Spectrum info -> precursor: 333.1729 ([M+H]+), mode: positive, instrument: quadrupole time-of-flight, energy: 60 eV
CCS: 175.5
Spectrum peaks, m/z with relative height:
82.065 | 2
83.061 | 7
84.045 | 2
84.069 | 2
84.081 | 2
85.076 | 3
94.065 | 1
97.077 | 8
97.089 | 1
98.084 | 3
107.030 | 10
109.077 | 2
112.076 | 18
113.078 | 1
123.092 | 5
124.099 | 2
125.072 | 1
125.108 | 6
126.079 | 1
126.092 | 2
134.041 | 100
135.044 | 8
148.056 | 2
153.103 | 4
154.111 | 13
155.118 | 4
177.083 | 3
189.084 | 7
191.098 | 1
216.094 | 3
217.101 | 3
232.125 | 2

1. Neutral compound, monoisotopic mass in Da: 332.1649
2. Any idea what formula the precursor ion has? C17H22FN4O2+
3. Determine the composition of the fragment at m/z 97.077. C5H9N2+
4. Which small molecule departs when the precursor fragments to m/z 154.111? C9H8FN2O
5. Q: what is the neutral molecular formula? C17H21FN4O2
6. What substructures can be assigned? amide; tertiary amine; nitrile; benzene ring; piperazine; aryl fluoride
7. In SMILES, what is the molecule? N#Cc1ccc(F)c(CN2CCN(C3(C(N)=O)CCOC3)CC2)c1
